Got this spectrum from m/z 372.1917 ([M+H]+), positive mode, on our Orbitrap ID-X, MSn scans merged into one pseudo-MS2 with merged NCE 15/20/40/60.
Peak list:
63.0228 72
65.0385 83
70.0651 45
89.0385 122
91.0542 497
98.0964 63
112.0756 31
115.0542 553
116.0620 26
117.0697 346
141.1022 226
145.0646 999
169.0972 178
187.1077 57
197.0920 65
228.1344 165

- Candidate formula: C20H25N3O4
- Resolved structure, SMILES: CCC1(CC)NC(=O)N(CC(=O)N(C)C(C)c2cc3ccccc3o2)C1=O
